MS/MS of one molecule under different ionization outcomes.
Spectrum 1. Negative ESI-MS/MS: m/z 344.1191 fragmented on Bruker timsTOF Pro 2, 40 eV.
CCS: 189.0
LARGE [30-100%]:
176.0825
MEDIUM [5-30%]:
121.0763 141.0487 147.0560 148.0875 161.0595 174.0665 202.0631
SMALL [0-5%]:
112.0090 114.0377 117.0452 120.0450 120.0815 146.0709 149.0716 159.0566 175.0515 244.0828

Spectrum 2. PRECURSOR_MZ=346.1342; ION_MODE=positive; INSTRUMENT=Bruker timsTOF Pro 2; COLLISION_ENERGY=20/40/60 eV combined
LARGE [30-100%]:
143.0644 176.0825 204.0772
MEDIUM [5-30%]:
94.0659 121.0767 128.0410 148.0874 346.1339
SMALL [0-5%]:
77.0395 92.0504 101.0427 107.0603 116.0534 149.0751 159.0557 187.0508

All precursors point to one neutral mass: 345.1264 from 344.1191 as [M-H]-; 345.1269 from 346.1342 as [M+H]+.
- Which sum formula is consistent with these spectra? C16H19N5O2S
- Main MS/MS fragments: from the [M+H]+ precursor, 204.0772 C10H10N3O2+; 176.0825 C9H10N3O+; 148.0874 C8H10N3+; 143.0644 C6H11N2S+; 128.0410 C5H8N2S+
- 2D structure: CCc1nc(NC(=O)Cc2c(C)nc3cc(=O)[nH]n3c2C)sc1C
